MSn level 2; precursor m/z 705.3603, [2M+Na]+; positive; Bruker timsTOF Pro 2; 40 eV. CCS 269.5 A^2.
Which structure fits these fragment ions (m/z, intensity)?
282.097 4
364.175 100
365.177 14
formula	C18H23N5O2
smiles	Cc1c(NC(=O)c2ccc(C#N)n2C)c(=O)n(C2CCCCC2)n1C
name	5-cyano-N-(2-cyclohexyl-1,5-dimethyl-3-oxo-2,3-dihydro-1H-pyrazol-4-yl)-1-methyl-1H-pyrrole-2-carboxamide
